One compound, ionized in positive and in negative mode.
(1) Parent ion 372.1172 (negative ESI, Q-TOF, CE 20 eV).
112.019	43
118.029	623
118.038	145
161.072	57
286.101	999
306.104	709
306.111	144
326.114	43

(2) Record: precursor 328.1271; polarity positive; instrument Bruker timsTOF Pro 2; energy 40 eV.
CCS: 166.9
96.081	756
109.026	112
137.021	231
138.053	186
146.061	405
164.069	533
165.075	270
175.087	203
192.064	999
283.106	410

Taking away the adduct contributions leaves 327.1190 from 372.1172 as [M+HCOO]-; 327.1198 from 328.1271 as [M+H]+.
Top-ranked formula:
C15H16F3N3O2
Q: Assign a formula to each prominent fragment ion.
from the [M+H]+ precursor, 283.106 C14H14F3N2O+, 192.064 C8H9F3NO+, 165.075 C7H10F3N+, 164.069 C7H9F3N+, 146.061 C9H8NO+
Propose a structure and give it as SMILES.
N#Cc1ccccc1OCCN1CC(C(N)=O)C(C(F)(F)F)C1
